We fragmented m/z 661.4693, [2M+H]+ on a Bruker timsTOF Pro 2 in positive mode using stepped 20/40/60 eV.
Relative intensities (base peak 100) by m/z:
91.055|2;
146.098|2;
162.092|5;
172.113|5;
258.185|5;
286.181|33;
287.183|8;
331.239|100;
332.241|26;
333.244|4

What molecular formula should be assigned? C20H30N2O2. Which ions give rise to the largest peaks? 331.239 C20H31N2O2+, 286.181 C18H24NO2+, 258.185 C17H24NO+, 172.113 C12H14N+, 162.092 C10H12NO+. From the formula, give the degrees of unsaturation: 7. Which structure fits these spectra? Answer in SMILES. C1CCC(OC2CCN(C(=O)c3ccc(CN(C)C)cc3)CC2)C1.
